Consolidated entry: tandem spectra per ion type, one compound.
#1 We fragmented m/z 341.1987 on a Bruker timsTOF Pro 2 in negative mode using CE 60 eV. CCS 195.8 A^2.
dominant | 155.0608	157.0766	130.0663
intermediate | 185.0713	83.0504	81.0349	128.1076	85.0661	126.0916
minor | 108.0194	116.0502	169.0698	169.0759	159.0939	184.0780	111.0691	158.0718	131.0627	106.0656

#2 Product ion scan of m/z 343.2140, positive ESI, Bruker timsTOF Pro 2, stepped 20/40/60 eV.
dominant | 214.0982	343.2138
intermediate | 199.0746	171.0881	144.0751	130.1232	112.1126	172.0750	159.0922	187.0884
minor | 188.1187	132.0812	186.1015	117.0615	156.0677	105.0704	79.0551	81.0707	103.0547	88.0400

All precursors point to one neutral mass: 342.2060 from 341.1987 as [M-H]-, 342.2067 from 343.2140 as [M+H]+.
Best-fit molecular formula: C19H26N4O2
Exercise: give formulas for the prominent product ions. from the [M-H]- precursor, 185.0713 C11H9N2O-, 157.0766 C10H9N2-, 155.0608 C10H7N2-, 83.0504 C5H7O-, 81.0349 C5H5O-
Please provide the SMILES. Cc1ccc(-n2cc(NC(=O)N(C)CC3(O)CCCC3)cn2)c(C)c1
